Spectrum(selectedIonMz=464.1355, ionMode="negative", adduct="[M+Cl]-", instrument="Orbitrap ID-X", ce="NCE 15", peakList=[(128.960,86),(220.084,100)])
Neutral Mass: 429.1664
Formula: C23H22F3N3O2
Smiles: O=C(c1ccc(-n2ccc(C(F)(F)F)n2)cc1)N1CCC(C(O)c2ccccc2)CC1
